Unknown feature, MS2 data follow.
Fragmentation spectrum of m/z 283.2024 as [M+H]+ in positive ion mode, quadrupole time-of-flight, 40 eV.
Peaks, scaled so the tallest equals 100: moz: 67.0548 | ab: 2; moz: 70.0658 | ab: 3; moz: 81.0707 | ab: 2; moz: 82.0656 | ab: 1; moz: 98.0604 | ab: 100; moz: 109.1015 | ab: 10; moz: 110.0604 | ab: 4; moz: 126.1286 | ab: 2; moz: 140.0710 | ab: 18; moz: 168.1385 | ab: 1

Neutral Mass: 282.1943
Precursor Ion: C15H27N2O3+
Fragments: 140.0710 C7H10NO2+; 110.0604 C6H8NO+; 109.1015 C8H13+; 98.0604 C5H8NO+
Formula: C15H26N2O3
Rdbe: 4
Groups: amide, lactam, alcohol
Smiles: CC1(C)CCCC1(O)CNC(=O)CC1CCCC(=O)N1
